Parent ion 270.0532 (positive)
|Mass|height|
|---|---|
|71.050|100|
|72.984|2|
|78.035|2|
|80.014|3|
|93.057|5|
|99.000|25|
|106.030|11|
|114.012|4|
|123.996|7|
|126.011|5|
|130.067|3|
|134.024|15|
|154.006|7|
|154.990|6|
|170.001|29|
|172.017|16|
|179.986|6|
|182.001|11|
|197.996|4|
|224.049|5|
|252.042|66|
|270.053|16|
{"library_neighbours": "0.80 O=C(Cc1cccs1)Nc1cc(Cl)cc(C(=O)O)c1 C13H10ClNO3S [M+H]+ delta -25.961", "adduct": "[M+H]+", "neutral_mass": "269.0455", "formula": "C12H12ClNO4", "fragments": "252.042 C12H11ClNO3+, 182.001 C8H5ClNO2+, 172.017 C7H7ClNO2+, 170.001 C7H5ClNO2+, 134.024 C7H4NO2+, 123.996 C6H3ClN+, 106.030 C6H4NO+, 71.050 C4H7O+", "name": "2-chloro-5-[(2S)-oxolane-2-amido]benzoic acid", "smiles": "O=C(O)c1cc(NC(=O)C2CCCO2)ccc1Cl", "instrument": "Bruker timsTOF Pro 2", "collision_energy": "20/40/60 eV combined", "ccs": "161.8"}
